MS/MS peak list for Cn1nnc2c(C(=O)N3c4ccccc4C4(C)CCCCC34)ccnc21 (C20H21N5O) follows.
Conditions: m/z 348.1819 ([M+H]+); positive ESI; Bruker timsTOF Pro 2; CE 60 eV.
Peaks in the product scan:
{"mz": 78.0346, "i": 1.000}
{"mz": 130.0656, "i": 0.133}
{"mz": 144.0813, "i": 0.335}
{"mz": 161.0463, "i": 0.361}
{"mz": 172.1128, "i": 0.124}
{"mz": 206.0843, "i": 0.194}
{"mz": 219.0900, "i": 0.133}
{"mz": 245.1058, "i": 0.150}
